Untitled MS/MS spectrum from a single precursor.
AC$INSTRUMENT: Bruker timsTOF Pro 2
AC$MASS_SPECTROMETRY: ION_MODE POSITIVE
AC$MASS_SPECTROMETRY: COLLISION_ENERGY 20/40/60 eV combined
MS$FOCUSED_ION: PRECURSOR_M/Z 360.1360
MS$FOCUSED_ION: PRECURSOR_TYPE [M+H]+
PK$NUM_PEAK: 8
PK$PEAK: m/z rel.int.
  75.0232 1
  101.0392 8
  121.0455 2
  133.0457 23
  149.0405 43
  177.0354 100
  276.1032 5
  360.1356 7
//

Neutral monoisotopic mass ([M+H]+): 360.1360 - 1.0073 = 359.1287 Da
Formula: C18H18FN3O4, +1.6 ppm, RDBE 11 (one of 83 candidates at 10 ppm).
Major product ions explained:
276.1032 C15H15FNO3+, loss of C3H4N2O
177.0354 C10H6FO2+, loss of C8H13N3O2
149.0405 C9H6FO+, loss of C9H13N3O3
133.0457 C9H6F+, loss of C9H13N3O4
Result: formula C18H18FN3O4, SMILES COC1CC(c2nnc(C)o2)N(C(=O)C2=Cc3cc(F)ccc3OC2)C1
A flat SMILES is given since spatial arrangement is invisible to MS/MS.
